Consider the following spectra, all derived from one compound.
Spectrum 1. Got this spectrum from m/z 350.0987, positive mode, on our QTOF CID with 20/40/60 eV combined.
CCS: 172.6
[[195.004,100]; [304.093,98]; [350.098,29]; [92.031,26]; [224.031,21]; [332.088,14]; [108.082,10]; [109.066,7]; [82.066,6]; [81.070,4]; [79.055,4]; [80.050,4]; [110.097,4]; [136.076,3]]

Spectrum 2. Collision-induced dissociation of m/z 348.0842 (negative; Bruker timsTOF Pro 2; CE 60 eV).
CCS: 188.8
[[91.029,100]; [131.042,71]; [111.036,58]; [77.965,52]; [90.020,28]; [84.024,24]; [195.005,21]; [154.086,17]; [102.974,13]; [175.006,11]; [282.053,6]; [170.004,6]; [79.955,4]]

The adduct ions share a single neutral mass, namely 349.0914 from 350.0987 as [M+H]+, 349.0915 from 348.0842 as [M-H]-.
Q: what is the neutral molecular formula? C13H17F2N3O4S
Which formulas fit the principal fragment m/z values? from the [M+H]+ precursor, 332.088 C13H16F2N3O3S+; 304.093 C12H16F2N3O2S+; 224.031 C6H8F2N3O2S+; 195.004 C5H5F2N2O2S+; 82.066 C5H8N+
Inferred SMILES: O=C(O)C1CC12CCN(S(=O)(=O)c1cnn(CC(F)F)c1)CC2
